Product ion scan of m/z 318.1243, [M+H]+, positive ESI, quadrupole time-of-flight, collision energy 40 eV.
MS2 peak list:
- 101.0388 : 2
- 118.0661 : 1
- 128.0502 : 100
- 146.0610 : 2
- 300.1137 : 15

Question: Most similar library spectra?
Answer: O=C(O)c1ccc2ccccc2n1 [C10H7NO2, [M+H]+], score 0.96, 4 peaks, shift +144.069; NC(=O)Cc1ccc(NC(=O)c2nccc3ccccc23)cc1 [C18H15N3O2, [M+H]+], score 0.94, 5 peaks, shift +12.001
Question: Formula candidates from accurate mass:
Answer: C19H15N3O2 (+1.9 ppm), C12H25Cl2NO4 (+3.0 ppm), C12H20N3O5P (+9.4 ppm); 50 CHNOPSFCl formulas within 10 ppm
Question: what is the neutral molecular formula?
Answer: C19H15N3O2
Question: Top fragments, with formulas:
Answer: 300.1137 C19H14N3O+, 128.0502 C9H6N+
Question: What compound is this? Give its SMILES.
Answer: O=C1CCc2cc(NC(=O)c3ccc4ccccc4n3)ccc2N1
